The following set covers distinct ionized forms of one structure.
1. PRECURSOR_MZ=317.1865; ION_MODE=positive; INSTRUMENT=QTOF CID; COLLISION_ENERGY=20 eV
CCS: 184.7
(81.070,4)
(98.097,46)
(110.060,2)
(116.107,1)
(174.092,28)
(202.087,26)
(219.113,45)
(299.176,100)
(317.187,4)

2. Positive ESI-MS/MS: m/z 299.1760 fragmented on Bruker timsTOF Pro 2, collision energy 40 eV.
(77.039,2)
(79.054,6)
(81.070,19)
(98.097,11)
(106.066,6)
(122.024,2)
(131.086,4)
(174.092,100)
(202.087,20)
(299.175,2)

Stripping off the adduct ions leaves 316.1792 from 317.1865 as [M+H]+; 316.1793 from 299.1760 as [M+H-H2O]+.
{"formula": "C18H24N2O3", "fragments": "from the [M+H-H2O]+ precursor, 202.087 C12H12NO2+, 174.092 C11H12NO+, 98.097 C6H12N+, 81.070 C6H9+, 79.054 C6H7+", "name": "N-(4-hydroxycyclohexyl)-2-[4-(2-oxopyrrolidin-1-yl)phenyl]acetamide", "smiles": "O=C(Cc1ccc(N2CCCC2=O)cc1)NC1CCC(O)CC1"}
